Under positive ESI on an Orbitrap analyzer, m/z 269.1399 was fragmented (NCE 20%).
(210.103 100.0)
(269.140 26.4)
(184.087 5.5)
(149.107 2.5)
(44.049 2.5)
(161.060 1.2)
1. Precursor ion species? [M+H]+
2. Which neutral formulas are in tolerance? C7H18ClFN8 (-0.3 ppm), C15H16N4O (+0.8 ppm), C12H25FOS2 (-1.7 ppm), C15H24S2 (+2.5 ppm); 7 CHNOPSFCl formulas within 5 ppm
3. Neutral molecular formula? C15H16N4O
4. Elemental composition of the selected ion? C15H17N4O+
5. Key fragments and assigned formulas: 210.103 C13H12N3+; 184.087 C11H10N3+
6. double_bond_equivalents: 10
7. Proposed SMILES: c1cc(C#N)ccc1-n1ncc(C(C)NC(C)=O)c1C
